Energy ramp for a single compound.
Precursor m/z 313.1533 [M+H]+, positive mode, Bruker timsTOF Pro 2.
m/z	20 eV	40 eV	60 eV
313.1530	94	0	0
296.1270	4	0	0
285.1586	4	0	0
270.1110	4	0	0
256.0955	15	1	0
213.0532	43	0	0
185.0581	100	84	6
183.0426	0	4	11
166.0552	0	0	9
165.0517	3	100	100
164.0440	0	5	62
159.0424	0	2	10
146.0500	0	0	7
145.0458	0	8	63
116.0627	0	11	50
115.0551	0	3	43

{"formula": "C16H19F3N2O", "smiles": "CC1CN(C(=O)C2(c3cccc(C(F)(F)F)c3)CC2)CCN1"}
